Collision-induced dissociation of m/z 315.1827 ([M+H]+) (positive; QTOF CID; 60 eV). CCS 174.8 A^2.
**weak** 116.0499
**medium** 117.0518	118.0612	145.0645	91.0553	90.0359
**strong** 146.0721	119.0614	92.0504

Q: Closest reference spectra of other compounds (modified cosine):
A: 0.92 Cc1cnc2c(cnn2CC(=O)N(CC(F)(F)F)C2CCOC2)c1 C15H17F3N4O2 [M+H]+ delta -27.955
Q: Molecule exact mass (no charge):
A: 314.1743
Q: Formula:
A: C17H22N4O2
Q: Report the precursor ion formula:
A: C17H23N4O2+
Q: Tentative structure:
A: Cc1cnc2c(cnn2CC(=O)N2CCOCC2CC2CC2)c1
Q: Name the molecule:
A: 1-[3-(cyclopropylmethyl)morpholin-4-yl]-2-{5-methyl-1H-pyrazolo[3,4-b]pyridin-1-yl}ethan-1-one
